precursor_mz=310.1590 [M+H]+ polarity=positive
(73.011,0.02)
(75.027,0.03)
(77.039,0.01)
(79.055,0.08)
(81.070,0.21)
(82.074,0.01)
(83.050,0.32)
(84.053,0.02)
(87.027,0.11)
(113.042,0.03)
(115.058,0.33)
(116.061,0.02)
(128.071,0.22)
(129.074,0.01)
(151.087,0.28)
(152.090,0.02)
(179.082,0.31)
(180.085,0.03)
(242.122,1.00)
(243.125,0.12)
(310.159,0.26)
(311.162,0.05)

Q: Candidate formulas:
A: C15H23N3O2S (+2.0 ppm), C17H24ClNO2 (+7.0 ppm), C8H20FN9OS (+7.0 ppm); 27 CHNOPSFCl formulas within 10 ppm
Q: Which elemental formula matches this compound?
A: C15H23N3O2S
Q: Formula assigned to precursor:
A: C15H24N3O2S+
Q: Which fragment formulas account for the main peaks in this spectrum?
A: 242.122 C12H20NO2S+; 179.082 C9H11N2O2+; 151.087 C8H11N2O+; 128.071 C6H10NO2+; 115.058 C6H11S+; 87.027 C4H7S+; 83.050 C5H7O+
Q: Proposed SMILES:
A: CCSC1(CNC(=O)C2OCCC2Cn2cccn2)CC1
Q: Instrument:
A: Bruker timsTOF Pro 2
Q: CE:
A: 20/40/60 eV combined
Q: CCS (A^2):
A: 170.2
